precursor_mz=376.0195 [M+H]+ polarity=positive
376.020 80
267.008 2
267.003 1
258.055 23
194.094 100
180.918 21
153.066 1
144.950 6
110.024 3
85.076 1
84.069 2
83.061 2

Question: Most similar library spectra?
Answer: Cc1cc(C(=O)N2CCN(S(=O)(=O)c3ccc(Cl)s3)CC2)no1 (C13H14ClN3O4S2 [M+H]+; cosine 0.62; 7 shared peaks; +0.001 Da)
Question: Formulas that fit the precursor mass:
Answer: C13H14ClN3O4S2 (+2.1 ppm), C9H13ClF2N5O3PS (-3.0 ppm), C14H10ClF3N3O2P (-7.7 ppm); 169 CHNOPSFCl formulas within 10 ppm
Question: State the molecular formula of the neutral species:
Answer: C13H14ClN3O4S2
Question: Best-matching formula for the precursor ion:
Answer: C13H15ClN3O4S2+
Question: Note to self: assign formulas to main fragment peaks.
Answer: 258.055 C9H12N3O4S+; 194.094 C9H12N3O2+; 180.918 C4H2ClO2S2+
Question: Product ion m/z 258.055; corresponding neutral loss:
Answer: C4H3ClS
Question: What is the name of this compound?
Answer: 1-[(5-chlorothiophen-2-yl)sulfonyl]-4-(3-methyl-1,2-oxazole-5-carbonyl)piperazine
Question: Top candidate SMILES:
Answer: n1oc(C(=O)N2CCN(S(=O)(=O)c3ccc(Cl)s3)CC2)cc1C
Question: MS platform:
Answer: Bruker timsTOF Pro 2
Question: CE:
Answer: 20 eV
Question: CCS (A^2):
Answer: 182.8
